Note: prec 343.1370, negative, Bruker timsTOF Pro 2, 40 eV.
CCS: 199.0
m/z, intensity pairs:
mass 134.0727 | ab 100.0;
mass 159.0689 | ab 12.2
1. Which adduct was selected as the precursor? [M-H]-
2. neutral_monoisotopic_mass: 344.1449
3. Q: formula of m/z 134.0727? C7H8N3-
4. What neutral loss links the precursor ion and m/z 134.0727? C11H9F2NO
5. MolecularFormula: C18H18F2N4O
6. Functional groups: urea; benzene ring; aryl fluoride
7. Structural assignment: O=C(Nc1ccc(C2CC2)nn1)NC1(c2c(F)cccc2F)CCC1
